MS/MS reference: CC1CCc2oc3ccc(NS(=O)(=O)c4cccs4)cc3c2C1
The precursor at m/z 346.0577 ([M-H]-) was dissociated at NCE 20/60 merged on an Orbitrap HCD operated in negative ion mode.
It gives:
(346.056,100) "C17H16NO3S2-"
(304.009,13)
(96.998,24)
(82.995,24)
(81.988,5)
